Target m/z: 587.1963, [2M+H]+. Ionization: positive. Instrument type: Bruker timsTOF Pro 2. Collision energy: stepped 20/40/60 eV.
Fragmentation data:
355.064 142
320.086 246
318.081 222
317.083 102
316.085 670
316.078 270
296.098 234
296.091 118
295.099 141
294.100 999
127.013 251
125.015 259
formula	C14H16ClN3O2
fragments	294.100 C14H17ClN3O2+; 125.015 C7H6Cl+
name	1-[(3-chlorophenyl)methyl]-1-methyl-3-[(3-methyl-1,2-oxazol-5-yl)methyl]urea
smiles	Cc1cc(CNC(=O)N(C)Cc2cccc(Cl)c2)on1
